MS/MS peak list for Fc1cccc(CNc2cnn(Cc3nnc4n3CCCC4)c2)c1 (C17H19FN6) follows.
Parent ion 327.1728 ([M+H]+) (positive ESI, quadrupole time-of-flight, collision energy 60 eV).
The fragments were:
{mz=136.088 int=100 (C7H10N3+); mz=190.109 int=26 (C9H12N5+); mz=109.045 int=18 (C7H6F+); mz=122.072 int=12 (C6H8N3+); mz=82.065 int=7; mz=124.087 int=6 (C6H10N3+); mz=110.071 int=5 (C5H8N3+); mz=96.056 int=5 (C4H6N3+); mz=82.039 int=5 (C3H4N3+); mz=93.058 int=4; mz=97.064 int=4 (C4H7N3+); mz=149.070 int=3 (C6H7N5+); mz=108.055 int=2 (C5H6N3+); mz=95.060 int=2 (C5H7N2+)}
